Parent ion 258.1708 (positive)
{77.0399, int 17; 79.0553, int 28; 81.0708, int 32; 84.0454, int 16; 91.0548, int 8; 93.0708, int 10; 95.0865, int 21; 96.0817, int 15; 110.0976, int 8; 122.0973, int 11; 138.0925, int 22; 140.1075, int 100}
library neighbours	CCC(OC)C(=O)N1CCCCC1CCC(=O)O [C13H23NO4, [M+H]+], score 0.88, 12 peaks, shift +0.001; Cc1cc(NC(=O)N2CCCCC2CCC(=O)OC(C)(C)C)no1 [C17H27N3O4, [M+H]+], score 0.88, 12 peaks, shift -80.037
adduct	[M+H]+
candidate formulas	C14H19N5 (-2.0 ppm), C13H23NO4 (+3.2 ppm), C14H24FNS (+8.5 ppm); 5 CHNOPSFCl formulas within 10 ppm
formula	C13H23NO4
precursor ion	C13H24NO4+
fragments	140.1075 C8H14NO+; 138.0925 C8H12NO+; 95.0865 C7H11+; 81.0708 C6H9+; 79.0553 C6H7+
rdbe	3
smiles	COC(C)CC(=O)N1CCCCC1CCC(=O)O
instrument	Bruker timsTOF Pro 2
collision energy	60 eV
ccs	155.8
